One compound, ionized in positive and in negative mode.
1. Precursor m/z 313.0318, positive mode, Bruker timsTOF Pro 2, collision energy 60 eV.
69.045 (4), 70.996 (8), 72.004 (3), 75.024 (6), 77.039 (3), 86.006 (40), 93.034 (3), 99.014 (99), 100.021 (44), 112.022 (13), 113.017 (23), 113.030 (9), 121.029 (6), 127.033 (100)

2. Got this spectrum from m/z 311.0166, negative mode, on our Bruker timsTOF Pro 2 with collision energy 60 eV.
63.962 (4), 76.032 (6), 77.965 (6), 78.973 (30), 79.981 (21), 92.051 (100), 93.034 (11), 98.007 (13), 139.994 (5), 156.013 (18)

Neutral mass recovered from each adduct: 312.0245 from 313.0318 as [M+H]+; 312.0239 from 311.0166 as [M-H]-.
- Neutral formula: C12H12N2O4S2
- Major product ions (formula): from the [M+H]+ precursor, 127.033 C5H7N2S+; 113.017 C4H5N2S+; 100.021 C4H6NS+; 99.014 C4H5NS+; 86.006 C3H4NS+
- Tentative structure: C(=O)(O)c1ccc(S(=O)(=O)NCc2cnc(C)s2)cc1
